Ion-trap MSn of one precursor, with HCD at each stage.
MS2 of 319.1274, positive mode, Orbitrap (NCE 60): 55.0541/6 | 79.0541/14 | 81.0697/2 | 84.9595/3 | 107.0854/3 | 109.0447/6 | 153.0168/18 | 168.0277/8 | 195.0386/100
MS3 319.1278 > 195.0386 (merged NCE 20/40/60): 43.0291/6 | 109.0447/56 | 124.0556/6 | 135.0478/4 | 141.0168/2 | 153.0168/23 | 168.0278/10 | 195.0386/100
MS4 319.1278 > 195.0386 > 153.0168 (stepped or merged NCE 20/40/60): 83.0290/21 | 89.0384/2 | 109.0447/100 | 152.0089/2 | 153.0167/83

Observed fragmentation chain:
C17H20FN2OS+ -(C8H12O)-> C9H8FN2S+ -(CH2N2)-> C8H6FS+
1. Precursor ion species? [M+H]+
2. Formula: C17H19FN2OS
3. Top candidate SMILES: O=C(CCC1CCCC1)Nc1nc(-c2ccc(F)cc2)cs1
